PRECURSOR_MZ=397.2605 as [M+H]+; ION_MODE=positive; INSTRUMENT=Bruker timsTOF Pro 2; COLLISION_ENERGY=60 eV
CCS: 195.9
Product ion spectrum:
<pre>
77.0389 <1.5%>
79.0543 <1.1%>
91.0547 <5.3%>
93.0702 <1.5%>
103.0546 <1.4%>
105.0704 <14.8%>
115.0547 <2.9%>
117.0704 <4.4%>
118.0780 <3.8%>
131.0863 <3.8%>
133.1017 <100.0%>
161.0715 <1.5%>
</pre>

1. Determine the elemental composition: C23H32N4O2
2. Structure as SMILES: Cc1cc(C)c(CNCC2CCn3ncc(C(=O)N4CCOCC4)c3C2)c(C)c1
